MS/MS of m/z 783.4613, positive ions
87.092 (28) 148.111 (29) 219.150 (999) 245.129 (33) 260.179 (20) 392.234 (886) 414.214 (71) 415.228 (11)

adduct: [2M+H]+
formula: C24H29N3O2
rdbe: 12
smiles: C(=O)(NC1CCN(C(=O)CCc2ccccc2)C1)NC1CCC1c1ccccc1
name: rac-3-[(1R,2R)-2-phenylcyclobutyl]-1-[1-(3-phenylpropanoyl)pyrrolidin-3-yl]urea
instrument: Bruker timsTOF Pro 2
collision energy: 40 eV
ccs: 277.6
